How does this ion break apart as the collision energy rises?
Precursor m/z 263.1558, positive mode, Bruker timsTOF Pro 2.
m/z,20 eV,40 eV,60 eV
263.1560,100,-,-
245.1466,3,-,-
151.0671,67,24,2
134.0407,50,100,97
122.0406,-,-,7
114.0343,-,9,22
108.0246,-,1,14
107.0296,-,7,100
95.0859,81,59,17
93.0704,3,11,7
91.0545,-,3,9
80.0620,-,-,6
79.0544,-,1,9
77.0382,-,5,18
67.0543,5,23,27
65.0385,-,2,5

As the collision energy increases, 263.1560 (C15H20FN2O+) gives way to 107.0296 (C7H4F+) as the dominant ion.
adduct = [M+H]+
fragments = 151.0671 C8H8FN2+, 134.0407 C8H5FN+, 114.0343 C8H4N+, 107.0296 C7H4F+, 95.0859 C7H11+, 93.0704 C7H9+, 77.0382 C6H5+, 67.0543 C5H7+
formula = C15H19FN2O
smiles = N#Cc1cc(CNC2CCCCC2CO)ccc1F
name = 2-fluoro-5-({[2-(hydroxymethyl)cyclohexyl]amino}methyl)benzonitrile
